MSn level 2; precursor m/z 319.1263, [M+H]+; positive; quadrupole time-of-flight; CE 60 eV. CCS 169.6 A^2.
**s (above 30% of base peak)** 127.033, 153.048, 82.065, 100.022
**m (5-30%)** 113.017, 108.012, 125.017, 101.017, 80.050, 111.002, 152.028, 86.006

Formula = C12H22N4O2S2
Groups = tertiary amine; sulfonamide; piperazine; thiazole
Smiles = CN(C)S(=O)(=O)CCCN1CCN(c2nccs2)CC1
